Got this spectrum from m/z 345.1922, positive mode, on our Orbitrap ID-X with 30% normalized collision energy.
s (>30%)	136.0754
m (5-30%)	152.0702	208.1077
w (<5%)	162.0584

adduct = [M+H]+
candidate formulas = C18H24N4O3 (+0.2 ppm), C11H30ClN6O2P (-2.1 ppm), C13H25ClN8O (+2.7 ppm); 23 CHNOPSFCl formulas within 5 ppm
formula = C18H24N4O3
fragments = 208.1077 C10H14N3O2+; 152.0702 C8H10NO2+; 136.0754 C8H10NO+
smiles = CCCn1cccc1C(=O)N1CCC2CCC21c1nnc(COC)o1
